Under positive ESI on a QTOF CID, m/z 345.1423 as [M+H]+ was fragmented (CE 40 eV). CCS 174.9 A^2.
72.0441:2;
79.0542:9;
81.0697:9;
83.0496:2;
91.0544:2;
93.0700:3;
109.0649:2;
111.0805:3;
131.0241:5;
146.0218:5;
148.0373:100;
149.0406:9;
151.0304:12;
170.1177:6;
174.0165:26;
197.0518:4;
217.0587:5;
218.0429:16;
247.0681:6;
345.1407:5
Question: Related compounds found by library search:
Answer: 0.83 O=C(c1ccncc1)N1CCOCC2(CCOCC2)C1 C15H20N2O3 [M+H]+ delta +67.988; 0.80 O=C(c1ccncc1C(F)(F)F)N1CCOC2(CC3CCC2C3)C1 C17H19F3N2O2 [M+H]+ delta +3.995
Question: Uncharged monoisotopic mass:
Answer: 344.1348
Question: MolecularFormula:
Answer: C16H19F3N2O3
Question: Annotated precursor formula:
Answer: C16H20F3N2O3+
Question: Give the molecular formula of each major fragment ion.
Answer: 247.0681 C13H9F2N2O+; 218.0429 C9H7F3NO2+; 174.0165 C7H3F3NO+; 170.1177 C9H16NO2+; 151.0304 C7H4FN2O+; 148.0373 C6H5F3N+; 81.0697 C6H9+; 79.0542 C6H7+
Question: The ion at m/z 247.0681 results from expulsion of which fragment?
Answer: C3H11FO2
Question: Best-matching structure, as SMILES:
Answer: c1nccc(C(=O)N2CCOCC3(CCOCC3)C2)c1C(F)(F)F
